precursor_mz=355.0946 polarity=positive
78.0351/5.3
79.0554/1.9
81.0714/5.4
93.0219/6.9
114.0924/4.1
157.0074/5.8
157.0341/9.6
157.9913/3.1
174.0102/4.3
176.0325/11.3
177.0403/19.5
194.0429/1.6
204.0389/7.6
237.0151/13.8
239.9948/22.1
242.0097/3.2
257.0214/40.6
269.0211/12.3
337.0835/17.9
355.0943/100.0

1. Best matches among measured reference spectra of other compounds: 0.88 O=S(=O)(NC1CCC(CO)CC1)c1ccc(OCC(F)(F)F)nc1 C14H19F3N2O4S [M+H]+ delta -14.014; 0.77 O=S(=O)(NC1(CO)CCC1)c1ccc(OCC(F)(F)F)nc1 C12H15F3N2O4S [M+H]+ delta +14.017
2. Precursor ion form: [M+H]+
3. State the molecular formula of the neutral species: C13H17F3N2O4S
4. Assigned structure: O=S(=O)(NC1CCCCC1O)c1ccc(OCC(F)(F)F)nc1
5. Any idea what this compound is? N-[(1S,2S)-2-hydroxycyclohexyl]-6-(2,2,2-trifluoroethoxy)pyridine-3-sulfonamide
6. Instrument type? Bruker timsTOF Pro 2
7. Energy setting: stepped 20/40/60 eV
8. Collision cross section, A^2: 178.4
